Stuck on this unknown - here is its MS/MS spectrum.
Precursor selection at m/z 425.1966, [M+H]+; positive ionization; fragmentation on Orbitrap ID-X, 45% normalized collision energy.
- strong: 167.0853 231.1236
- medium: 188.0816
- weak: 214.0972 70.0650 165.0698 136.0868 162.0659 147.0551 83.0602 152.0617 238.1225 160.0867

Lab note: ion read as [M+H]+, so M = 425.1966 - 1.0073 = 424.1893 Da.
Of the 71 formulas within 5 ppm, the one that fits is C26H24N4O2 (-1.4 ppm, RDBE 17).
Peak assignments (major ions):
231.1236 C12H15N4O+, loss of C14H10O
214.0972 C12H12N3O+, loss of C14H13NO
188.0816 C10H10N3O+, loss of C16H15NO
167.0853 C13H11+, loss of C13H14N4O2
Here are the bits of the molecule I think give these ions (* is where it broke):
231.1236 *N1CCN(c2ccc(-c3ccco3)nn2)CC1
214.0972 *CCN(CC*)c1ccc(-c2ccco2)nn1
167.0853 *C(c1ccccc1)c1ccccc1
Final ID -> O=C(C(c1ccccc1)c1ccccc1)N1CCN(c2ccc(-c3ccco3)nn2)CC1 | C26H24N4O2
